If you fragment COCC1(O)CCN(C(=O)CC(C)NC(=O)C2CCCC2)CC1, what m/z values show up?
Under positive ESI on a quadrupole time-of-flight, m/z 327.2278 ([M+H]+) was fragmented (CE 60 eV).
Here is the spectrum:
> 67.054: 61 [C5H7+]
> 68.050: 34 [C4H6N+]
> 69.034: 156 [C4H5O+]
> 69.070: 404 [C5H9+]
> 77.039: 42 [C6H5+]
> 79.054: 105 [C6H7+]
> 80.050: 64 [C5H6N+]
> 81.058: 97 [C5H7N+]
> 86.060: 180 [C4H8NO+]
> 94.066: 53 [C6H8N+]
> 96.081: 999 [C6H10N+]
> 97.065: 41 [C6H9O+]
> 98.097: 26 [C6H12N+]
> 99.081: 45 [C6H11O+]
> 114.092: 179 [C6H12NO+]
> 128.107: 159 [C7H14NO+]
